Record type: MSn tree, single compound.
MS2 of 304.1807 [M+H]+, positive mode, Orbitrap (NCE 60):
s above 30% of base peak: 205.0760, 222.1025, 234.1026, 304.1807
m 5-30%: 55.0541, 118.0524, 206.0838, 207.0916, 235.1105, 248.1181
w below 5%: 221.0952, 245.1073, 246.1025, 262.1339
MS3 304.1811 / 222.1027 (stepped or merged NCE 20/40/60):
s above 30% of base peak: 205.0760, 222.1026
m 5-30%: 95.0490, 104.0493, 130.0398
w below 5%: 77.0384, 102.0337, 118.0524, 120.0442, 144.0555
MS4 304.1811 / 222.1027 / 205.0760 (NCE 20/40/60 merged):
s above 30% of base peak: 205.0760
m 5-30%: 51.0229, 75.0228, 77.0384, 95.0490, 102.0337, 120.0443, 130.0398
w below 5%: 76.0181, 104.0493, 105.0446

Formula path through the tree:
C20H22N3+, minus C6H10 gives C14H12N3+, minus H3N gives C14H9N2+
Question: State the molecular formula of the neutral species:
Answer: C20H21N3
Question: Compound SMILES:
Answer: CC1CCCCN1c1nc(-c2ccccc2)nc2ccccc12
